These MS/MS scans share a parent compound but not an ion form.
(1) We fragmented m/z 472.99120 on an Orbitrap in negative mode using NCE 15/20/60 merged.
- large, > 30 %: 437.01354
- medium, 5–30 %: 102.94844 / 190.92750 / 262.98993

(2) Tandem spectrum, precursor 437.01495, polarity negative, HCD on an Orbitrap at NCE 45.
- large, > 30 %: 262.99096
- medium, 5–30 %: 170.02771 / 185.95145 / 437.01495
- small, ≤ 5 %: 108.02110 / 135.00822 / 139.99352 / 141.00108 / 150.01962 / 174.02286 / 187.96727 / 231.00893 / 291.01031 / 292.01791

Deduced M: 438.0218 from 472.99120 as [M+Cl]-; 438.0222 from 437.01495 as [M-H]-.
Molecular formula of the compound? C19H16Cl2N2O4S. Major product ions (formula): from the [M-H]- precursor, 187.96727 C7H4Cl2NO-; 185.95145 C7H2Cl2NO-; 174.02286 C6H8NO3S-; 170.02771 C7H8NO2S-. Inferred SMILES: CN(Cc1ccco1)S(=O)(=O)c1ccc(C(=O)Nc2cc(Cl)ccc2Cl)cc1.
